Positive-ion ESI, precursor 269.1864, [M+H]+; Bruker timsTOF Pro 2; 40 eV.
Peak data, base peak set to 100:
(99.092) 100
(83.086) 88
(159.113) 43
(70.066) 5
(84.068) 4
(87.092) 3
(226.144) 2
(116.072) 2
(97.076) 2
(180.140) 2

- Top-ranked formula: C14H24N2O3
- What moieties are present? carboxylic acid; amide; tertiary amine; piperazine
- Annotated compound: 3-(4-cyclohexanecarbonylpiperazin-1-yl)propanoic acid
- Structure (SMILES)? O=C(O)CCN1CCN(C(=O)C2CCCCC2)CC1
